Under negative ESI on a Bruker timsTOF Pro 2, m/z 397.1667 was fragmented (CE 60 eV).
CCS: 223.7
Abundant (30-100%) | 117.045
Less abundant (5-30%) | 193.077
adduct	[M-H]-
formula	C24H22N4O2
smiles	c1cc(C(=O)Nc2ccc(CC(=O)N(C)C)cc2)ccc1-n1cnc2ccccc21
